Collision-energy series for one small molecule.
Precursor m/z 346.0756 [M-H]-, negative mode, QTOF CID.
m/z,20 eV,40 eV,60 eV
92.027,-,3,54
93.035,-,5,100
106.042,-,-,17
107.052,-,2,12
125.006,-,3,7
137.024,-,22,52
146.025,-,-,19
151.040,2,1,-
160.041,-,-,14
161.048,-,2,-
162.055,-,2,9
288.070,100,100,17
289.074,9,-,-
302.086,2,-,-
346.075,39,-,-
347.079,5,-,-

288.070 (C15H14NO3S-) rules the low-energy spectrum, and 93.035 (C6H5O-) rules the high-energy one.
MS2 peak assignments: 288.070 C15H14NO3S-; 160.041 C9H6NO2-; 146.025 C8H4NO2-; 106.042 C7H6O-; 93.035 C6H5O-; 92.027 C6H4O-
What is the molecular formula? C17H17NO5S
Report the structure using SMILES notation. O=C(O)COc1cccc(C(=O)N2CCOC(c3ccsc3)C2)c1
